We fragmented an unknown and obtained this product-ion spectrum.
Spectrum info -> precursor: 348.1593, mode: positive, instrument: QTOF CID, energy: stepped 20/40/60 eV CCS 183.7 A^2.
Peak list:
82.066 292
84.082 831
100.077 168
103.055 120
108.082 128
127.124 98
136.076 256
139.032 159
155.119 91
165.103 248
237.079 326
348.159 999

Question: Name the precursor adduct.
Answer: [M+H]+
Question: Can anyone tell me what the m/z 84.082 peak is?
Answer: C5H10N+
Question: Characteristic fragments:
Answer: 84.082 = tetrahydropyridinium (piperidine type)
Question: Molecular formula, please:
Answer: C17H22ClN5O
Question: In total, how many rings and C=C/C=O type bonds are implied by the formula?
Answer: 9
Question: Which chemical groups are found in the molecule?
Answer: amide, secondary amine, benzene ring, piperidine, aryl chloride
Question: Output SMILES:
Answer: Cc1c(C(=O)NCCc2cccc(Cl)c2)nnn1C1CCNCC1
